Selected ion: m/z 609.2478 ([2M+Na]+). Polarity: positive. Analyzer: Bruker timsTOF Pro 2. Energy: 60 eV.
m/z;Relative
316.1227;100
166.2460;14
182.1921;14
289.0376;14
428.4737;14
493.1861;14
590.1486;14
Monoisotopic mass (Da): 293.1297. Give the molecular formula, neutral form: C12H23NO5S.
